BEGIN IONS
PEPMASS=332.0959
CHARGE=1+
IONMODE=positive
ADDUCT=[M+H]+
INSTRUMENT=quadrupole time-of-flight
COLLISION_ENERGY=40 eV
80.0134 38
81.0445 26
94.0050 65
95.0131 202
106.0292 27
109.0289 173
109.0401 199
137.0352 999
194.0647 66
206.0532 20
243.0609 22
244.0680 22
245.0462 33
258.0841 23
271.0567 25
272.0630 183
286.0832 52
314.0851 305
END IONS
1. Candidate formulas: C11H23Cl2N3O2S (-0.5 ppm), C15H11F2N5O2 (+1.6 ppm), C13H16F2N3O3P (-3.4 ppm), C11H17ClF3N3O3 (-7.3 ppm), C12H15F2N5O2S (-8.5 ppm); 68 CHNOPSFCl formulas within 10 ppm
2. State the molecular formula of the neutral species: C15H11F2N5O2
3. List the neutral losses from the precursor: H2O (water) to 314.0851
4. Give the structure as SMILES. Cn1nc(C(=O)Nc2cc(-c3c(F)cccc3F)[nH]n2)ccc1=O
